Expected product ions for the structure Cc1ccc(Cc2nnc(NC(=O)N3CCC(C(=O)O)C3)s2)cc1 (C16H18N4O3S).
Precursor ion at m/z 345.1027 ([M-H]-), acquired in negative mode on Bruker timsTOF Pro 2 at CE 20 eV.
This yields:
114.056|100 301.111|17 138.070|8
